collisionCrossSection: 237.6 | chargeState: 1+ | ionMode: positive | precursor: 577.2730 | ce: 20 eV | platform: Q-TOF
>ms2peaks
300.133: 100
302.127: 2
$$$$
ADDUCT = [2M+Na]+
NEUTRAL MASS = 277.1426
FORMULA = C14H19N3O3
